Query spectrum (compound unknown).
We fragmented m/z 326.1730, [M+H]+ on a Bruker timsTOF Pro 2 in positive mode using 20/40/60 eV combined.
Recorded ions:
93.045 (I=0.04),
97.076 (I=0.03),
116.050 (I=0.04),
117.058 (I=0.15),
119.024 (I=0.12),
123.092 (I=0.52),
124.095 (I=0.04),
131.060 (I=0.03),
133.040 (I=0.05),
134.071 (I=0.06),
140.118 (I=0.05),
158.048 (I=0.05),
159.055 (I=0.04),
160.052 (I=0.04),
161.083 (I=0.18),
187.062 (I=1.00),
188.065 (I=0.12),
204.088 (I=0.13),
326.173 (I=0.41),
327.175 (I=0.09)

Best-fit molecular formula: C16H19N7O. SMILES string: Cc1c(C(C)NC(=O)Nc2ccc(-n3cccn3)nc2)cnn1C. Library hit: 3-[1-(1,5-dimethyl-1H-pyrazol-4-yl)ethyl]-1-[6-(1H-pyrazol-1-yl)pyridin-3-yl]urea.
